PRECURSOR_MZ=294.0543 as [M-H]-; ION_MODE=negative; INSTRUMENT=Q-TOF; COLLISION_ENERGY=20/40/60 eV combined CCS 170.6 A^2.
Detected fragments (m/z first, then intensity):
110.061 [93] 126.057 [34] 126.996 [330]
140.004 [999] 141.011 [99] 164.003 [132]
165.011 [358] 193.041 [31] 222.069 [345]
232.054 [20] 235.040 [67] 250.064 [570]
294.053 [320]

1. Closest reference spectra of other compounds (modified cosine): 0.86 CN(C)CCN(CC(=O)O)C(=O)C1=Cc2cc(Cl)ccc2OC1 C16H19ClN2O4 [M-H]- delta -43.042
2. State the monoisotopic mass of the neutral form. 295.0611
3. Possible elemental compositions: C14H14ClNO4 (+1.5 ppm), C12H10FN3O5 (+3.8 ppm), C12H13ClF3NO2 (+9.8 ppm); 52 CHNOPSFCl formulas within 10 ppm
4. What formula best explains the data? C14H14ClNO4
5. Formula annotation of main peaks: 250.064 C13H13ClNO2-; 222.069 C12H13ClNO-; 165.011 C9H6ClO-; 164.003 C9H5ClO-; 141.011 C7H6ClO-; 140.004 C7H5ClO-; 126.996 C6H4ClO-; 110.061 C6H8NO-
6. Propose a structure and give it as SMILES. CC(C(=O)O)N(C)C(=O)C1=Cc2cc(Cl)ccc2OC1
